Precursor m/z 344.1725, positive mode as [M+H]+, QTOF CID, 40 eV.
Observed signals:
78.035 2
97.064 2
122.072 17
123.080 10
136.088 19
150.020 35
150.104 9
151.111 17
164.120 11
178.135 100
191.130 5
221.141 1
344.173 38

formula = C17H21N5O3
groups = amide; nitro; benzene ring
smiles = O=C(NCCCc1nnc2n1CCCCC2)c1ccccc1[N+](=O)[O-]
